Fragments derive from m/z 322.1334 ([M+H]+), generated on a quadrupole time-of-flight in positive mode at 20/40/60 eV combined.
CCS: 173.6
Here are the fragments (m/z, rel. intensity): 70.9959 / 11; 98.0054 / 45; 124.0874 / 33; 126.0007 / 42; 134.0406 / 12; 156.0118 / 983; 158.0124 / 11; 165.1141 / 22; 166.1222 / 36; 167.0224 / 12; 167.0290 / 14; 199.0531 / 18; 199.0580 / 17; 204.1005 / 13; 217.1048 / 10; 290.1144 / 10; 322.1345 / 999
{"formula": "C14H19N5O2S", "fragments": "156.0118 C6H6NO2S+; 126.0007 C5H4NOS+; 98.0054 C4H4NS+", "rdbe": "8", "smiles": "COCc1nc(C(=O)N2CCn3c(nnc3C(C)C)C2)cs1"}
